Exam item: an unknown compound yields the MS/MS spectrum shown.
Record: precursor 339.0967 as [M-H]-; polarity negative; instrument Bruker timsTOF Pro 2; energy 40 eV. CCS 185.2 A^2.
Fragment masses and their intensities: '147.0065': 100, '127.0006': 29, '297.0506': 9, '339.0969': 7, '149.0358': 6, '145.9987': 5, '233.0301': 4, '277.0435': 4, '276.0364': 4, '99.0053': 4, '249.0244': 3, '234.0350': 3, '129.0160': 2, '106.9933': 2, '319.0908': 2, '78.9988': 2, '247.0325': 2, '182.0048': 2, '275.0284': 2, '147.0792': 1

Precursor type [M-H]-; M(neutral) = 339.0967 + 1.0073 = 340.1040 Da.
Of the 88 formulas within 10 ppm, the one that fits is C16H15F3N2O3 (+1.5 ppm, RDBE 9).
Fragment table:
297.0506 C13H8F3N2O3-, loss of propene (C3H6)
277.0435 C13H7F2N2O3-, loss of C3H7F
276.0364 C13H6F2N2O3-, loss of C3H8F
149.0358 C7H5N2O2-, loss of C9H9F3O
147.0065 C6H2F3O-, loss of C10H12N2O2
145.9987 C6HF3O-, loss of C10H13N2O2
127.0006 C6HF2O-, loss of C10H13FN2O2
Fragments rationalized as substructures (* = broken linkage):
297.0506 *Oc1cc(CNC(=O)c2cc(F)c(F)c(O)c2F)ccn1
149.0358 *Oc1cc(CNC(*)=O)ccn1
147.0065 *c1cc(F)c(F)c(O)c1F
145.9987 *c1cc(F)c(F)c(O)c1F
Identified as CCCOc1cc(CNC(=O)c2cc(F)c(F)c(O)c2F)ccn1 (molecular formula C16H15F3N2O3).
